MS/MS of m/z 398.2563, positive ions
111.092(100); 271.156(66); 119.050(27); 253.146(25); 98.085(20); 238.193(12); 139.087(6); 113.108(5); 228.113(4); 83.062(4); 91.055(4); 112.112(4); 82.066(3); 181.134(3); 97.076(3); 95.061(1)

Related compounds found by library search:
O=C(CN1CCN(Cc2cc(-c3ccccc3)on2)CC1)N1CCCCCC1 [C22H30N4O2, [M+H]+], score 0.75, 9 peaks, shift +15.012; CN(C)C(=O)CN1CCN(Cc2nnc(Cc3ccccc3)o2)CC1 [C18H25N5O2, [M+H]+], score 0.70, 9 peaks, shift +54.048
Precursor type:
[M+H]+
Molecular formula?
C22H31N5O2
What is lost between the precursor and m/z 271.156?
C7H13NO
Equivalents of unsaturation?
10
SMILES:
CC1CCCCN1C(=O)CN1CCN(Cc2noc(-c3ccccc3C)n2)CC1
Name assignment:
2-(4-{[5-(2-methylphenyl)-1,2,4-oxadiazol-3-yl]methyl}piperazin-1-yl)-1-(2-methylpiperidin-1-yl)ethan-1-one
Instrument:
Bruker timsTOF Pro 2
Energy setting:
40 eV
Collision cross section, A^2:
209.4
